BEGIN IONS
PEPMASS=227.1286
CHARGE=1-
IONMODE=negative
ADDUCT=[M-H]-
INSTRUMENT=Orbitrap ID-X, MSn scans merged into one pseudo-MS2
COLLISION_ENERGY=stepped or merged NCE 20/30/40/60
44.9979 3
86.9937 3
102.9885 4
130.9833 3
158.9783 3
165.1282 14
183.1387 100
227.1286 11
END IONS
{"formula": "C12H20O4", "fragments": "183.1387 C11H19O2-; 165.1282 C11H17O-", "neutral_losses": "CO2 (carbon dioxide) to 183.1387", "class": "Fatty Acyls / Fatty acids and conjugates", "groups": "carboxylic acid; long alkyl chain", "smiles": "O=C(O)C=CCCCCCCCCC(=O)O", "name": "Traumatic acid", "reported_from": "Meehania urticifolia"}
